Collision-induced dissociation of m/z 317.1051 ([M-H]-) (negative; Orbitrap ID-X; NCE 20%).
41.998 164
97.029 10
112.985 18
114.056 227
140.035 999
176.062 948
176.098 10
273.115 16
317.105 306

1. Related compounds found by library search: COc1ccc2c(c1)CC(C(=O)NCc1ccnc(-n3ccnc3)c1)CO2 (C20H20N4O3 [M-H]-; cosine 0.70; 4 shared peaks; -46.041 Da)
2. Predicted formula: C15H15FN4O3
3. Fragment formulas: 176.062 C9H7FN3-, 140.035 C6H6NO3-, 114.056 C5H8NO2-, 41.998 CNO-
4. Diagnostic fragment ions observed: 41.998 = cyanate
5. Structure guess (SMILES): O=C(Nc1ccnn1-c1ccc(F)cc1)NC1CC(C(=O)O)C1
